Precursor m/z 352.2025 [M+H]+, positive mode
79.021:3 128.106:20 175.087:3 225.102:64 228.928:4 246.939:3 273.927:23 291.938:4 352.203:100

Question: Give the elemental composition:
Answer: C21H25N3O2
Question: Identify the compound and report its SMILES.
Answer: Cc1ccc(Cc2ccccn2)cc1NC(=O)N1CCOC2(CCC2)C1
Question: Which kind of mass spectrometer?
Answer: Orbitrap ID-X
Question: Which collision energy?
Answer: 20% (normalized)
